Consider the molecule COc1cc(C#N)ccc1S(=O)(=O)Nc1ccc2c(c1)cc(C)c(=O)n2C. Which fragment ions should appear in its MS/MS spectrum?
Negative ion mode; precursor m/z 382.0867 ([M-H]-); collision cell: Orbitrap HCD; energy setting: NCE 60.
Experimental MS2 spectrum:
tall (over 30%) | 287.0689 302.0923
medium (5 to 30%) | 102.0344 105.0215 133.0165 172.0637 187.0871 261.0659 271.0741 276.0894 288.0769 303.1001
short (up to 5%) | 132.0450 186.0792 273.0531 286.0973
